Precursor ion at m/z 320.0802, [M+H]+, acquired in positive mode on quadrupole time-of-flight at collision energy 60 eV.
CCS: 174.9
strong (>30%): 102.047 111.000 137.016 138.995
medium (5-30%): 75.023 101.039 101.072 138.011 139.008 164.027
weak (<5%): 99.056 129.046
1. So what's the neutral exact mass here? 319.0724
2. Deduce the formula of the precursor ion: C15H15ClN3O3+
3. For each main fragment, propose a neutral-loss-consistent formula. 164.027 C9H7ClN+; 129.046 C8H5N2+; 111.000 C6H4Cl+; 101.072 C4H9N2O+; 99.056 C4H7N2O+; 75.023 C6H3+
4. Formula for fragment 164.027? C9H7ClN+
5. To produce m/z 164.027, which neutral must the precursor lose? C6H8N2O3
6. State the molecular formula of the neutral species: C15H14ClN3O3
7. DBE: 10
8. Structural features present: amide; lactam; benzene ring; piperazine; aryl chloride
9. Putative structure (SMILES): O=C1CN(C(=O)Cc2coc(-c3ccc(Cl)cc3)n2)CCN1
10. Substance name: 4-{2-[2-(4-chlorophenyl)-1,3-oxazol-4-yl]acetyl}piperazin-2-one
